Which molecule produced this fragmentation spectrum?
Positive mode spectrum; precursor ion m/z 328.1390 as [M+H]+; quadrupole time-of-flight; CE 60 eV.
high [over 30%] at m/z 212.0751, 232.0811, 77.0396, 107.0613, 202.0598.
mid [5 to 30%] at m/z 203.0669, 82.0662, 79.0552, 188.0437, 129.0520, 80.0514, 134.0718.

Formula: C14H16F3N5O
Groups: alcohol, aniline nitrogen, trifluoromethyl
Smiles: Cc1c(NC2C=CC(CO)C2)nn2c(C(F)(F)F)nnc2c1C
